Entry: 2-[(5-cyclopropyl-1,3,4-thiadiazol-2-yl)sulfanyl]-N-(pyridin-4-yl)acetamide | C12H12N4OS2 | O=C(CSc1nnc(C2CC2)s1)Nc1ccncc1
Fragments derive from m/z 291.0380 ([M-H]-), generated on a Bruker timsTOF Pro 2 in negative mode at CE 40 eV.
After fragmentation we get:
HIGH [> 30 %]: [156.9890 [C5H5N2S2-] / 118.0405]
MID [5–30 %]: [110.0060 [C5H4NS-] / 93.0450 [C5H5N2-] / 217.0583]
CCS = 177.0
